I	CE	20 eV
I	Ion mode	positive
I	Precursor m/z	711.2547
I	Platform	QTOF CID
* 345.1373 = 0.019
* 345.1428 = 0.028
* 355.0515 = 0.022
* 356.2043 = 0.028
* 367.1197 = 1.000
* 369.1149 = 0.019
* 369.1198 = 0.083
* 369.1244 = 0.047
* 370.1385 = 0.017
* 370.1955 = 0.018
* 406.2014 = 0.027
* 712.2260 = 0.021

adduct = [2M+Na]+
neutral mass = 344.1307
formula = C17H20N4O2S
fragments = 367.1197 C17H20N4NaO2S+
